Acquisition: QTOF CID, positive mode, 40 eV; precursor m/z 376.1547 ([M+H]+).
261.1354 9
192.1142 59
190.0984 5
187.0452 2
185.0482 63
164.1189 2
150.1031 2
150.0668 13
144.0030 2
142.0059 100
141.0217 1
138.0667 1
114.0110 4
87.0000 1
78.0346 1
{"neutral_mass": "375.1462", "formula": "C18H22ClN5O2", "fragments": "185.0482 C8H10ClN2O+, 150.0668 C7H8N3O+, 142.0059 C6H5ClNO+", "smiles": "Cn1cc(Cl)cc1C(=O)N1CCOC(c2ccnc(N3CCCC3)n2)C1", "name": "4-(4-chloro-1-methyl-1H-pyrrole-2-carbonyl)-2-[2-(pyrrolidin-1-yl)pyrimidin-4-yl]morpholine"}
